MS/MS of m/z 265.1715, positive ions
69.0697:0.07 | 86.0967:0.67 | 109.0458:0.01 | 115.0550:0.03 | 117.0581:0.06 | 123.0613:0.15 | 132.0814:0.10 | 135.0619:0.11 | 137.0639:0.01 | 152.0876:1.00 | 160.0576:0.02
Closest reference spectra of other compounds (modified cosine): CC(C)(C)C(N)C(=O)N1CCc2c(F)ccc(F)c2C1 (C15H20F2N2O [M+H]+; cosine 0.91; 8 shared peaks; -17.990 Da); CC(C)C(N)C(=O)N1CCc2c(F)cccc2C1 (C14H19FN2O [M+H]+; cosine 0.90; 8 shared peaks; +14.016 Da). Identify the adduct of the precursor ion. [M+H]+. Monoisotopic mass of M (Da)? 264.1638. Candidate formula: C15H21FN2O. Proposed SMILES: CCCCC(N)C(=O)N1CCc2c(F)cccc2C1. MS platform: Bruker timsTOF Pro 2. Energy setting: 40 eV. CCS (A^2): 164.0.
